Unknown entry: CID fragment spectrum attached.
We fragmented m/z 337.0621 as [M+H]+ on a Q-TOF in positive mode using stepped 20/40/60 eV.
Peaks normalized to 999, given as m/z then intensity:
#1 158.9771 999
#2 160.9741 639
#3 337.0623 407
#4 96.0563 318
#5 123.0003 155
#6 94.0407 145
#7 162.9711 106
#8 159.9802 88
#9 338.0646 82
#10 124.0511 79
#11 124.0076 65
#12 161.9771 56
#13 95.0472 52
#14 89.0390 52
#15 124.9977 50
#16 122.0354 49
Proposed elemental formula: C15H14Cl2N4O
Tentative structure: Nc1nccnc1C(=O)N(Cc1ccc(Cl)c(Cl)c1)C1CC1
